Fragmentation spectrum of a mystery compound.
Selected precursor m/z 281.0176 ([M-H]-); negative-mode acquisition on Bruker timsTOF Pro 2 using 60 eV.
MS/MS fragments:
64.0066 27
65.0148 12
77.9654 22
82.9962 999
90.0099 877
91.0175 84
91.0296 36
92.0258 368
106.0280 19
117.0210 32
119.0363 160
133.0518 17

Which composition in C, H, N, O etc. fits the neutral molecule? C10H10N4O2S2
Connectivity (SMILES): CCn1ncc(C#N)c1NS(=O)(=O)c1cccs1
